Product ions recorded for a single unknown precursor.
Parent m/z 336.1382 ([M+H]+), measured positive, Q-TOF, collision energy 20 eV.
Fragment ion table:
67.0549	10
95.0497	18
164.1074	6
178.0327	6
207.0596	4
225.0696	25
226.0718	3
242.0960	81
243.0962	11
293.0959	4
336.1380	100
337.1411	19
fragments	242.0960 C10H16N3O2S+, 225.0696 C10H13N2O2S+, 164.1074 C10H14NO+, 95.0497 C6H7O+, 67.0549 C5H7+
formula	C16H21N3O3S
smiles	NS(=O)(=O)c1ccccc1N1CCN(C(=O)C2CC=CC2)CC1
